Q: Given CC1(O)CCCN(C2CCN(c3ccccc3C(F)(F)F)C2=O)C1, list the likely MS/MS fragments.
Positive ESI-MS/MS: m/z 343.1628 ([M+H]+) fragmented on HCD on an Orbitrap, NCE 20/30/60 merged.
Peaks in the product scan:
s (above 30% of base peak): 82.065 97.088 325.152. m (5-30%): 96.080 124.112 154.046 174.052 209.064 232.054 257.089 343.163. w (below 5%): 98.096 123.043 150.037 204.058 208.057.
